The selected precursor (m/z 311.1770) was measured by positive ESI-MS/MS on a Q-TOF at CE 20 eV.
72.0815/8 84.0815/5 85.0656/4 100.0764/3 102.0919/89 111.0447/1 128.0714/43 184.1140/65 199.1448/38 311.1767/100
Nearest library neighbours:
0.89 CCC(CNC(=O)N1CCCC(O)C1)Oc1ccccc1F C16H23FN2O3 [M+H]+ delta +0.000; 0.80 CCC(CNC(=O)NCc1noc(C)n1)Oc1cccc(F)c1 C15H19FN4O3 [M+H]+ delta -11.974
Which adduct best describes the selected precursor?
[M+H]+
From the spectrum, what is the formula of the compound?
C16H23FN2O3
SMILES:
c1(F)ccccc1OC(CC)CNC(=O)N1CCCC1CO
